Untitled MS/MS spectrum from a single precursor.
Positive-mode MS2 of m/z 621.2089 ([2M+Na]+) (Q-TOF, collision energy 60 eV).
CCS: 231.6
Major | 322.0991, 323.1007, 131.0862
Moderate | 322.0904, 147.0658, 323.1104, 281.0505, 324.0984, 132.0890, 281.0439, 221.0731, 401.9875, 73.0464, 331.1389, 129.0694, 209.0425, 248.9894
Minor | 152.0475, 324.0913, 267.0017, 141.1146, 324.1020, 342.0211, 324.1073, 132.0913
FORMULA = C16H17N3OS
SMILES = O=C(c1cnsn1)N(C1CC1)C1CCCc2ccccc21
